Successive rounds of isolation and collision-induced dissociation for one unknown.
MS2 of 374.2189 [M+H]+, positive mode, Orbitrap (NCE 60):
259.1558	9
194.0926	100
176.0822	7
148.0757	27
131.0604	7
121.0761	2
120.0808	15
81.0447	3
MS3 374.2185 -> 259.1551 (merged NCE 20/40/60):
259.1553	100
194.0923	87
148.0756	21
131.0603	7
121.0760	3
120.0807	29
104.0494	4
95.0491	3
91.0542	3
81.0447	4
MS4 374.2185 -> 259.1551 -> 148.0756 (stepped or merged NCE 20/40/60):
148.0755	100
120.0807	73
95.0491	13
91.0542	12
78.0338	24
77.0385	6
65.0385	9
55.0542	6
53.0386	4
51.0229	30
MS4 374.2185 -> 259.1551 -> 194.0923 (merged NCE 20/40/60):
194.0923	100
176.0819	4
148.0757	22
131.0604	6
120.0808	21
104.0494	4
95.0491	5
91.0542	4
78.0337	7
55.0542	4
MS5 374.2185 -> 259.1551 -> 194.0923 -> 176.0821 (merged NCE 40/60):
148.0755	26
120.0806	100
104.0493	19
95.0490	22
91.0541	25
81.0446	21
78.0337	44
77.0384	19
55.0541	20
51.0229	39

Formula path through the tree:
C19H28N5O3+ -(C5H9NO2)-> C14H19N4O+ -(C5H9N3)-> C9H10NO+
formula	C19H27N5O3
smiles	C1COCCN1C(=O)C1CCCCN1C(=O)c1ccc(N2CCCC2)nn1
